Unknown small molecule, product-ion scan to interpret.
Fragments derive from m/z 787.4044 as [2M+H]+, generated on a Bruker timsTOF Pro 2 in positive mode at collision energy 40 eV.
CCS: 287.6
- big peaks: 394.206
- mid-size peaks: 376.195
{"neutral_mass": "393.1974", "precursor_ion": "C42H63N2O8S2+", "fragments": "394.206 C21H32NO4S+; 376.195 C21H30NO3S+", "formula": "C21H31NO4S", "rdbe": "7", "groups": "amide, sulfone, alcohol, benzene ring", "smiles": "O=C(NCC1(CCO)CCCCC1)c1ccc(S(=O)(=O)C2CCCC2)cc1"}
